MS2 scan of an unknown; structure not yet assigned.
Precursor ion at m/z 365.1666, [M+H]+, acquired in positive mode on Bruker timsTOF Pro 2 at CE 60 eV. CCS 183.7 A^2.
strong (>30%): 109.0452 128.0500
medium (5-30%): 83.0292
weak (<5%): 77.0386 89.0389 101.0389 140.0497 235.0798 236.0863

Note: [M+H]+ assumed; M = 365.1666 - 1.0073 = 364.1593 Da.
formula_candidates=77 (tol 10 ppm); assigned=C22H21FN2O2; error=+1.7 ppm; rdbe=13
The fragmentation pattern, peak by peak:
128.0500 C9H6N+, loss of C13H16FNO2
109.0452 C7H6F+, loss of C15H16N2O2; fluorobenzyl
Matched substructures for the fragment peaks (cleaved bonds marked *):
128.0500 *c1nccc2ccccc12
109.0452 *Cc1cccc(F)c1
It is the C22H21FN2O2 compound drawn as O=C(c1nccc2ccccc12)N(Cc1cccc(F)c1)CC1CCCO1.
